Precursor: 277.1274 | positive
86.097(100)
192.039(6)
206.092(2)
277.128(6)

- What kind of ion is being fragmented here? [M+H]+
- Write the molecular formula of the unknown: C11H15F3N4O
- Contained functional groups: urea, pyrazole, trifluoromethyl
- Propose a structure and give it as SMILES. CCN(C(=O)Nc1cnn(CC(F)(F)F)c1)C1CC1
- Name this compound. 3-cyclopropyl-3-ethyl-1-[1-(2,2,2-trifluoroethyl)-1H-pyrazol-4-yl]urea
- Instrument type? Bruker timsTOF Pro 2
- Energy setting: 20 eV
- Collision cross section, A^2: 159.7
